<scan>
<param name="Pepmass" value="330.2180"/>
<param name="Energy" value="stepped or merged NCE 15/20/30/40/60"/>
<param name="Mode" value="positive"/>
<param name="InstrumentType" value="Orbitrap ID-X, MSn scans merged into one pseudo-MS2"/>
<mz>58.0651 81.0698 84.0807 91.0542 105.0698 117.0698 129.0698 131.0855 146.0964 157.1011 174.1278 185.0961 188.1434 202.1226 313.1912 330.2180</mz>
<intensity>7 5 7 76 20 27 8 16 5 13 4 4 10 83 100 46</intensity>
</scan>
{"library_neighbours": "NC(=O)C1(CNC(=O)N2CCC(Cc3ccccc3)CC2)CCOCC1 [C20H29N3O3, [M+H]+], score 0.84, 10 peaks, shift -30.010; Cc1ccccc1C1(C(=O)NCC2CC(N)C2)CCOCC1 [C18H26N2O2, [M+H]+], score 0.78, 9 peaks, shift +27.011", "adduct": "[M+H]+", "candidate_formulas": "C10H29FN7O2P (+0.9 ppm), C19H27N3O2 (+1.2 ppm), C9H25F2N9O2 (+2.4 ppm); 12 CHNOPSFCl formulas within 5 ppm", "formula": "C19H27N3O2", "precursor_ion": "C19H28N3O2+", "diagnostic_ions": "91.0542 = benzyl/tropylium, 84.0807 = tetrahydropyridinium (piperidine type)", "smiles": "NC(=O)N1CCCC(C(=O)N2CCCC(c3ccccc3)CC2)C1"}
